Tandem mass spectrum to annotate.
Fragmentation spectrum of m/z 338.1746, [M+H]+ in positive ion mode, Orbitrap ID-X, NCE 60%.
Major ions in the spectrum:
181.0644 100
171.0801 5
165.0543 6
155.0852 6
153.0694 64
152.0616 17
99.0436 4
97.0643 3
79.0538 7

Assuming [M+H]+, subtracting the adduct gives 338.1746 - 1.0073 = 337.1673 Da for the neutral.
5 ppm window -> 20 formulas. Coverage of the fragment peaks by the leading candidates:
C11H21F2N7O3 -0.2 ppm, 89%
C21H23NO3 -1.4 ppm, 100%
C15H24N5O2P +1.7 ppm, 50%
C12H25FN5O3P -1.7 ppm, 54%
C14H20FN7O2 +3.2 ppm, 50%
Chosen: C21H23NO3. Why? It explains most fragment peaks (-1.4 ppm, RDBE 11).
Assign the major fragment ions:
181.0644 C13H9O+, loss of C8H15NO2
165.0543 C9H9O3+, loss of C12H15N
155.0852 C12H11+, loss of C9H13NO3
153.0694 C12H9+, loss of C9H15NO3
152.0616 C12H8+, loss of C9H16NO3
99.0436 C5H7O2+, loss of C16H17NO
97.0643 C6H9O+, loss of C15H15NO2
79.0538 C6H7+, loss of C15H17NO3
Which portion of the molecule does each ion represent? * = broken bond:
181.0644 *C(=O)c1ccc(-c2ccccc2)cc1
155.0852 *c1ccc(-c2ccccc2)cc1
153.0694 *c1ccc(-c2ccccc2)cc1
152.0616 *c1ccc(-c2ccccc2)cc1
It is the C21H23NO3 compound drawn as N(C(=O)c1ccc(-c2ccccc2)cc1)C1CCC2OCCOC2C1.
Some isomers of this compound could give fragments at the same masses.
